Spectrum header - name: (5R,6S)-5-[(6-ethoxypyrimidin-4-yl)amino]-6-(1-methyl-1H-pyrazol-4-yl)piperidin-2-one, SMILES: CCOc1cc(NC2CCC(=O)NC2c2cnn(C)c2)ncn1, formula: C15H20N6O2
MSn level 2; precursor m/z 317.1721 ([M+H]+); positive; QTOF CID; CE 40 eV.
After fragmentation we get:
95.061:54 112.051:100 124.087:29 136.088:23 140.082:20 148.051:24 150.103:22 161.071:30 162.068:20 178.098:61 186.067:32 200.083:34 228.078:48 230.104:29 244.121:23 272.115:21
CCS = 175.3
